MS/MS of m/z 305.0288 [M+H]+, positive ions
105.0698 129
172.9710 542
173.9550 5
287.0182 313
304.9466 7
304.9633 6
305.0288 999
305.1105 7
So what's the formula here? C14H13BrN2O. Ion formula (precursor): C14H14BrN2O+. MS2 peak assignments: 287.0182 C14H12BrN2+, 172.9710 C5H6BrN2+, 105.0698 C8H9+. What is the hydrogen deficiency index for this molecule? 9. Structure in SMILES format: Cc1ccccc1CC(=O)Nc1ccc(Br)cn1. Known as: N-(5-bromopyridin-2-yl)-2-(2-methylphenyl)acetamide. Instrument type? Orbitrap ID-X. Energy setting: NCE 20%.
